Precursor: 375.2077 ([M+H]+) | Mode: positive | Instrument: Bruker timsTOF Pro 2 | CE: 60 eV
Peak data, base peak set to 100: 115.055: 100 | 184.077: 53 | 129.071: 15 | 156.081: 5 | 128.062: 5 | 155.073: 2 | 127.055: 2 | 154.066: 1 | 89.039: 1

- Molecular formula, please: C24H26N2O2
- Best-matching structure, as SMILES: Cn1c(C(=O)NCC2(c3ccccc3)CCOCC2)ccc1-c1ccccc1
